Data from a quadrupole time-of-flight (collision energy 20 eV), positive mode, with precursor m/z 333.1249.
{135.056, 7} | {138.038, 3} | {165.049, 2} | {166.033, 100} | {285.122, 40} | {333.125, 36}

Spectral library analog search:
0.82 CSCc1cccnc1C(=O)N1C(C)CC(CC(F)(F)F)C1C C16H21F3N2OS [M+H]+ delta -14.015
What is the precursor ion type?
[M+H]+
Provide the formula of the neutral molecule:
C15H19F3N2OS
Identify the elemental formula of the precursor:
C15H20F3N2OS+
Proposed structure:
CSCc1cccnc1C(=O)NC1CCC(C(F)(F)F)CC1
